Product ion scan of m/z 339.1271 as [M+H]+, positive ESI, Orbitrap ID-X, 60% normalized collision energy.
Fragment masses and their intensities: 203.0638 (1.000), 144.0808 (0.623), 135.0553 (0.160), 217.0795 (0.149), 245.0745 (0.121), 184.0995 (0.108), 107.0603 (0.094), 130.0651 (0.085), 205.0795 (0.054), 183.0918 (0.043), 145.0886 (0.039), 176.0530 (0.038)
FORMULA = C18H18N4OS
SMILES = Cc1nc(SCC(=O)Nc2ccccn2)n(-c2ccccc2)c1C
